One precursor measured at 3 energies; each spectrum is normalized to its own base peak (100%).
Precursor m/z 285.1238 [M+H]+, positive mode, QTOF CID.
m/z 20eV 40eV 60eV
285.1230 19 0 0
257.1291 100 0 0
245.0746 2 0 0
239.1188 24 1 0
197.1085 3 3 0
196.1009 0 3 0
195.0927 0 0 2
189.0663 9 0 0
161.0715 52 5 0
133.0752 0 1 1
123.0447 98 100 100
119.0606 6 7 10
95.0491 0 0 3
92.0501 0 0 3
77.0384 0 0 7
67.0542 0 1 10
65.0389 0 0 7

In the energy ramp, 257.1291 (C15H17N2O2+) starts as the base peak and 123.0447 (C7H7O2+) ends as it.
Question: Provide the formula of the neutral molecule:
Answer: C16H16N2O3
Question: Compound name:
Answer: 4-(3,5-dimethylfuran-2-carbonyl)-3-methyl-1,2,3,4-tetrahydroquinoxalin-2-one
Question: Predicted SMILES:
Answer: Cc1cc(C)c(C(=O)N2c3ccccc3NC(=O)C2C)o1
